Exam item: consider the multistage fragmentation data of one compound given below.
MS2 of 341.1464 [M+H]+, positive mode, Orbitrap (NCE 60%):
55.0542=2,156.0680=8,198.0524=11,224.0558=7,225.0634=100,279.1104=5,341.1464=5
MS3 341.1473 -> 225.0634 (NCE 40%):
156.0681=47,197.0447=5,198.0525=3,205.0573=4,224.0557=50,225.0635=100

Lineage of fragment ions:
C17H20F3N2O2+ -(C6H12O2)-> C11H8F3N2+
Anyone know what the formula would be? C17H19F3N2O2. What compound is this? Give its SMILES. OCCOC1CCN(c2ccnc3cc(C(F)(F)F)ccc23)CC1.
